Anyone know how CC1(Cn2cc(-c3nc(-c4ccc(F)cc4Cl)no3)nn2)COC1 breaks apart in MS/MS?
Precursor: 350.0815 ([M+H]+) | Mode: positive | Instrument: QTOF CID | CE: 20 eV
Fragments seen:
above 30% of base peak at m/z 180.0773.
5-30% at m/z 85.0655 [C5H9O+], 112.0758, 171.0123 [C7H5ClFN2+], 238.0181, 350.0821 [C15H14ClFN5O2+].
below 5% at m/z 150.0674, 167.0825, 196.9922 [C8H3ClFN2O+], 198.0885, 292.0676.
CCS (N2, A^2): 254.5
